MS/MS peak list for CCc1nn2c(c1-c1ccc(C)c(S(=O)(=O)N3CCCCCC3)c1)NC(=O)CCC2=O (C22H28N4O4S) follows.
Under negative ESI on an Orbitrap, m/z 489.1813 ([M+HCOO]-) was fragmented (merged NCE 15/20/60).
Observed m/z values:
strong (>30%): 361.1692 443.1760
medium (5-30%): 162.0585 226.0975 237.1261 264.0802 281.1159 399.1852
